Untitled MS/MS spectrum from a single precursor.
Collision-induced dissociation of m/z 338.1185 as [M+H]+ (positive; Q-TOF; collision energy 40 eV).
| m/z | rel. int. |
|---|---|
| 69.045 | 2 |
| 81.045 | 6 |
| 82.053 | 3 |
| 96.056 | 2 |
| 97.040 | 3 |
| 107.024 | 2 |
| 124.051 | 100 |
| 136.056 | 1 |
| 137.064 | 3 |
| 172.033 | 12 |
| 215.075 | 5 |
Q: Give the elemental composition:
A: C15H17ClFN5O
Q: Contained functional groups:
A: aniline nitrogen, urea, benzene ring, piperazine, pyrazole, aryl fluoride, aryl chloride
Q: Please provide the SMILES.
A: Cn1cc(NC(=O)N2CCN(c3ccc(F)cc3Cl)CC2)cn1
Q: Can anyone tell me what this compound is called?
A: 4-(2-chloro-4-fluorophenyl)-N-(1-methyl-1H-pyrazol-4-yl)piperazine-1-carboxamide
